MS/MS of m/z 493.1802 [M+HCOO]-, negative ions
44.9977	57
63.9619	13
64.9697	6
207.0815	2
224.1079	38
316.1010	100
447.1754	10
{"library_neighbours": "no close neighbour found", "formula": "C26H28N2O3S", "fragments": "447.1754 C26H27N2O3S-, 316.1010 C17H18NO3S-, 224.1079 C15H14NO-, 64.9697 HO2S-, 63.9619 O2S-", "smiles": "O=C(CC(c1ccccc1)c1ccccc1)NCCS(=O)(=O)N1CCc2ccccc2C1", "instrument": "Orbitrap ID-X", "collision_energy": "stepped or merged NCE 15/20/60"}
